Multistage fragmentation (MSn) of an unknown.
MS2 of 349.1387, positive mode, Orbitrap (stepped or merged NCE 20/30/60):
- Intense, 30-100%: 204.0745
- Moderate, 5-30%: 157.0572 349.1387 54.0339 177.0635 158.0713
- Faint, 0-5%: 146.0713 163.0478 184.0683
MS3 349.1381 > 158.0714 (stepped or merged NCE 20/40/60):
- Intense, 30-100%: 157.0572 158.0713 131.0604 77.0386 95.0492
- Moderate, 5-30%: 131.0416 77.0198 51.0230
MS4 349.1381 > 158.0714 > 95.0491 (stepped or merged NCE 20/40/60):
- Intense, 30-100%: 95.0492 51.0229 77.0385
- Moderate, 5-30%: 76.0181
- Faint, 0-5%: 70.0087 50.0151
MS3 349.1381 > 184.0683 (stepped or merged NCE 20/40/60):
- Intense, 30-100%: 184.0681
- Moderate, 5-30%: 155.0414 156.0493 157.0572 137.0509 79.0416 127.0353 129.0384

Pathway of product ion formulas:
C16H16F3N6+ -(C7H8F3N3)-> C9H8N3+
C16H16F3N6+ -(C8H8FN3)-> C8H8F2N3+
Question: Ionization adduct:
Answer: [M+H]+
Question: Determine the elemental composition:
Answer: C16H15F3N6
Question: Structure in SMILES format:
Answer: FC(F)(F)c1cc2n(n1)CCN(Cc1nncn1-c1ccccc1)C2
